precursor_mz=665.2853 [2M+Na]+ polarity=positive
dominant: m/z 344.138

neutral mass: 321.1477
formula: C19H19N3O2
precursor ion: C38H38N6NaO4+
fragments: 344.138 C19H19N3NaO2+
instrument: Bruker timsTOF Pro 2
collision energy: 20/40/60 eV combined
ccs: 251.2
